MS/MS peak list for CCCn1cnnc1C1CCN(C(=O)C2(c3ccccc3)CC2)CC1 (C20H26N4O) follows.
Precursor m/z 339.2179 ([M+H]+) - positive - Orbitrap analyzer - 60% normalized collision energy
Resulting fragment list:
91.054 (7); 115.054 (19); 117.069 (100)
